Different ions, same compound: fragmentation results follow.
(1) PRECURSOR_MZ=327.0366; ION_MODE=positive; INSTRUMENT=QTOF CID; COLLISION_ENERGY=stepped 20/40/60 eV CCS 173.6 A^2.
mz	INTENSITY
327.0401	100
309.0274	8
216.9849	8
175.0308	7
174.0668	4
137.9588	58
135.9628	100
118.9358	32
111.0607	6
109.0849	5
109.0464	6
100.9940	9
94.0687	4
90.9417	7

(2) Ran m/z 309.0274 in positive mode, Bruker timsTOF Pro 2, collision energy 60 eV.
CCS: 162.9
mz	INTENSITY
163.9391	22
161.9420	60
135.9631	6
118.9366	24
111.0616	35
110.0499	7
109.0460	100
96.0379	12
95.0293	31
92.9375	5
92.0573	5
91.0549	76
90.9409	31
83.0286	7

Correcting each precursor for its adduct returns 326.0293 from 327.0366 as [M+H]+, 326.0307 from 309.0274 as [M+H-H2O]+.
1. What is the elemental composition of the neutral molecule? C11H13ClF2N2O3S
2. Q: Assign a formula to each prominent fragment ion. from the [M+H-H2O]+ precursor, 161.9420 C4HClNO2S+, 109.0460 C4H7F2O+, 95.0293 C6H4F+, 83.0286 C5H4F+
3. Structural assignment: O=C(NCC1(O)CCC(F)(F)CC1)c1snc(O)c1Cl
